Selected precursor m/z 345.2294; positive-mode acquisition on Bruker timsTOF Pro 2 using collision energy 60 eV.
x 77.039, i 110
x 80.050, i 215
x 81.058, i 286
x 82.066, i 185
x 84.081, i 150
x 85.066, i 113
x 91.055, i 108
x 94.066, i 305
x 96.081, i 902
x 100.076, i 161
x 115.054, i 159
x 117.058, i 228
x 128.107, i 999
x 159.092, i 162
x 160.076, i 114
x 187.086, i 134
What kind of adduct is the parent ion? [M+H]+. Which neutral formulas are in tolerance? C11H30ClFN8O (+1.8 ppm), C19H28N4O2 (+2.6 ppm), C9H26F2N10O2 (+3.8 ppm); 22 CHNOPSFCl formulas within 10 ppm. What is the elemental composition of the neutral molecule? C19H28N4O2. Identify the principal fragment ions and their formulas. 128.107 C7H14NO+; 96.081 C6H10N+; 94.066 C6H8N+. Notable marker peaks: 77.039 = phenyl. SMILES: COc1ccccc1-n1nccc1CN(C)CC1CC(OC)CN1C.
